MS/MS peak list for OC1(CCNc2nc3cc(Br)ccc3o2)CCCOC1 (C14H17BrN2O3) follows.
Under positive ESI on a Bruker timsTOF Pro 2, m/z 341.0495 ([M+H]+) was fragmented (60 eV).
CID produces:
224.965  1.00, 154.948  0.88, 103.044  0.71, 197.957  0.58, 91.057  0.53, 146.049  0.51, 278.994  0.44, 144.068  0.39, 78.044  0.36, 198.942  0.34, 77.038  0.33, 170.942  0.29, 134.048  0.24, 80.050  0.21, 212.964  0.06
